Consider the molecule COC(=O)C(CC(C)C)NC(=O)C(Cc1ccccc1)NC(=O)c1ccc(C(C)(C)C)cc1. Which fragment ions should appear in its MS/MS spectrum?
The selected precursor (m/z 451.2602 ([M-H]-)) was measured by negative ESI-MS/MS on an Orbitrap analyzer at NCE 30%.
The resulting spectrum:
| m/z | rel. int. | ion |
|---|---|---|
| 41.9980 | 4 | CNO- |
| 140.0706 | 12 | C7H10NO2- |
| 176.1067 | 95 | C11H14NO- |
| 198.1272 | 3 | C14H16N- |
| 214.1221 | 3 | C14H16NO- |
| 242.1169 | 100 | C15H16NO2- |
| 256.1686 | 4 |  |
| 274.1430 | 24 | C16H20NO3- |
| 278.1528 | 3 |  |
| 375.2418 | 18 | C25H31N2O- |
| 451.2585 | 2 | C27H35N2O4- |
